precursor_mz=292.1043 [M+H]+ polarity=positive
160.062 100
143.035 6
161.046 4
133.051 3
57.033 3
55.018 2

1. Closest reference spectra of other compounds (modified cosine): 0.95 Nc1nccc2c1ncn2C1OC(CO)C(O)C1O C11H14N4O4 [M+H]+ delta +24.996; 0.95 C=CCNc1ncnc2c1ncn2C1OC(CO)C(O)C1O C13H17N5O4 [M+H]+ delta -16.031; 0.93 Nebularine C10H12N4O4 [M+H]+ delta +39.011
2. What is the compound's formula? C12H13N5O4
3. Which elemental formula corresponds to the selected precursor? C12H14N5O4+
4. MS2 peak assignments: 161.046 C7H5N4O+, 160.062 C7H6N5+, 143.035 C7H3N4+, 133.051 C6H5N4+, 57.033 C3H5O+
5. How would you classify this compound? Nucleosides, nucleotides, and analogues / Pyrrolopyrimidine nucleosides and nucleotides
6. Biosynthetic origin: Carbohydrates > Nucleosides
7. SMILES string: N#Cc1cn(C2OC(CO)C(O)C2O)c2ncnc(N)c12
8. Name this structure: Toyocamycin
9. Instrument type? Orbitrap ID-X
10. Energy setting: 60% (normalized)
